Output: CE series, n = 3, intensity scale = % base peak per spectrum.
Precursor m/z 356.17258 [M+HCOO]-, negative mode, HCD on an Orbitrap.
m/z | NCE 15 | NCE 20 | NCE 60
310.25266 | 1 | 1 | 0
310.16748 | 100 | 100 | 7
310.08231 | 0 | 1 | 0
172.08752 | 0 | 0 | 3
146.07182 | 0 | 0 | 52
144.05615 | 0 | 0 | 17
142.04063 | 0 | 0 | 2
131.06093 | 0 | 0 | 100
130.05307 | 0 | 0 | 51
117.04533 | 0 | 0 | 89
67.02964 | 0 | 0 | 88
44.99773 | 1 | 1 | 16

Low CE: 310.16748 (C17H20N5O-) most intense. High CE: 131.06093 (C8H7N2-) most intense.
- What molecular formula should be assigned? C17H21N5O
- Which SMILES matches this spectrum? OC1CC(Cn2cccn2)CC1NCc1cccc2cn[nH]c12
